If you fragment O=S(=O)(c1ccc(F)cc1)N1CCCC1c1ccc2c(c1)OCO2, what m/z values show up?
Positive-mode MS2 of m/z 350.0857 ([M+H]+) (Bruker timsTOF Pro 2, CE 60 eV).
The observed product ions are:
m/z|相対強度
75.024|2
91.055|37
95.030|21
115.055|84
117.071|100
127.055|11
135.045|3
145.065|27
162.058|4
175.076|3
